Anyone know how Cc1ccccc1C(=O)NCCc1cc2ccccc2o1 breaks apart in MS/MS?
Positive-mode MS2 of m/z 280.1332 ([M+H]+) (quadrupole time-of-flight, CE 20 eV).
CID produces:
91.054	59	C7H7+
93.070	94	C7H9+
117.070	110	C9H9+
119.049	999	C8H7O+
136.076	843	C8H10NO+
145.065	881	C10H9O+
280.134	73	C18H18NO2+
CCS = 164.6
